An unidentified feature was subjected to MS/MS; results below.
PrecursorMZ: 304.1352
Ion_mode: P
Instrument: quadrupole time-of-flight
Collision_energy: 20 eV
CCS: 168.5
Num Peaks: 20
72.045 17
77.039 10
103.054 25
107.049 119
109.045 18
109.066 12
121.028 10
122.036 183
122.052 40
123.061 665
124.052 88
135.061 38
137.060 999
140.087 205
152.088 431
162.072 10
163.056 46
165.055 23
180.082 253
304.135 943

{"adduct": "[M+H]+", "formula": "C17H18FNO3", "groups": "amide; methoxy; benzene ring; aryl fluoride", "smiles": "COc1ccccc1OCC(=O)NCCc1ccc(F)cc1"}
